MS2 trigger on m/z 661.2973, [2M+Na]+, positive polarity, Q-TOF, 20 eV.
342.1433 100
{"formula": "C16H21N3O4", "fragments": "342.1433 C16H21N3NaO4+"}
